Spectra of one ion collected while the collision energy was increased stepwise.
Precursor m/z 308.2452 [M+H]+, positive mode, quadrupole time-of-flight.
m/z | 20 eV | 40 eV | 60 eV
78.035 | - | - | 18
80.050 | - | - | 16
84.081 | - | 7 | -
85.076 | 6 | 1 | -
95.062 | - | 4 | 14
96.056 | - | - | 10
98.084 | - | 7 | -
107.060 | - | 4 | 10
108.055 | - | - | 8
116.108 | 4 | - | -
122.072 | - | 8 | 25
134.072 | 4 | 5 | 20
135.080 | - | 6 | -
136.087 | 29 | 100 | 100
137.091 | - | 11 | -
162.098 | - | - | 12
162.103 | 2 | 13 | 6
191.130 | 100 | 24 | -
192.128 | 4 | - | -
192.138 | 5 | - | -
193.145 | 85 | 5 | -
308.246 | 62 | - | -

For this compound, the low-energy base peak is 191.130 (C10H15N4+) and the high-energy base peak is 136.087 (C7H10N3+).
Question: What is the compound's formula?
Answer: C16H29N5O
Question: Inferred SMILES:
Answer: COCC(NCc1cnc(N2CCN(C)CC2)nc1)C(C)C
